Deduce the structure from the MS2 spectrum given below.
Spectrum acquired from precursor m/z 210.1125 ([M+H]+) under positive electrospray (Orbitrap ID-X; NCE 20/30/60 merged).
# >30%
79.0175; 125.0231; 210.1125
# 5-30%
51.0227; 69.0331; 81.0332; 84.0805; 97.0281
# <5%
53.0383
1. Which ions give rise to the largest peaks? 125.0231 C6H5O3+; 97.0281 C5H5O2+; 79.0175 C5H3O+
2. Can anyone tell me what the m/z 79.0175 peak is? C5H3O+
3. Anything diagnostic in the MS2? 84.0805 = tetrahydropyridinium (piperidine type)
4. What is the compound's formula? C11H15NO3
5. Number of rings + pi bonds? 5
6. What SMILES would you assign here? O=C(O)c1ccc(CN2CCCCC2)o1
